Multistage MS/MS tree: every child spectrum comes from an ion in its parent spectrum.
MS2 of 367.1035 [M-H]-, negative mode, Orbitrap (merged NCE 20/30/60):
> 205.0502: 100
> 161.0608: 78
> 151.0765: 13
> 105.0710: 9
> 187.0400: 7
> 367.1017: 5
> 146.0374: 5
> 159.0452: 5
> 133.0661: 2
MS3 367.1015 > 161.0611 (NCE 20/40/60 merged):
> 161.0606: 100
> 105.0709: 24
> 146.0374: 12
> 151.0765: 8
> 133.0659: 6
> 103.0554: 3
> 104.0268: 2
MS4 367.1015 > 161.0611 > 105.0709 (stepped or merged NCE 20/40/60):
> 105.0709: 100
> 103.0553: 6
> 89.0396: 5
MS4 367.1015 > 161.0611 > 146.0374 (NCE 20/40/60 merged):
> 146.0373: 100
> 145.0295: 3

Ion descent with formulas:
C17H19O9- -(C7H10O7)-> C10H9O2- -(C2O2)-> C8H9-
C17H19O9- -(C7H10O7)-> C10H9O2- -(CH3)-> C9H6O2-
Formula	C17H20O9
Class	Organic oxygen compounds > Organooxygen compounds > Carbohydrates and carbohydrate conjugates
Name	Cnidioside A
Smiles	O=C(O)CCc1cc2ccoc2cc1OC1OC(CO)C(O)C(O)C1O
Main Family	Apiaceae
